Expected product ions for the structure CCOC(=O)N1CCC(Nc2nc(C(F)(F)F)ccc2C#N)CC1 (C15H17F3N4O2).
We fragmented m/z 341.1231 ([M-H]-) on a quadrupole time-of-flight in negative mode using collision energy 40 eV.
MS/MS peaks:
{128.071, 0.02} [C6H10NO2-] / {167.042, 0.05} [C8H5F2N2-] / {186.028, 0.30} [C7H3F3N3-] / {220.068, 0.05} [C11H8F2N3-] / {221.076, 0.02} / {225.055, 0.02} / {269.101, 1.00} [C12H12F3N4-] / {341.122, 0.10} [C15H16F3N4O2-]
